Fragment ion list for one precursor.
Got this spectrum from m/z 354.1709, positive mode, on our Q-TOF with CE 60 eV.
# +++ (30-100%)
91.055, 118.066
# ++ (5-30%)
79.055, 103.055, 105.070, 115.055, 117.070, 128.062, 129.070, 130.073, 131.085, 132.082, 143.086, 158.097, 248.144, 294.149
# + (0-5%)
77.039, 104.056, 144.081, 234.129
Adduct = [M+H]+
Formula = C21H23NO4
Smiles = COC(C(=O)N1CCC(C(=O)O)(c2ccccc2)CC1)c1ccccc1
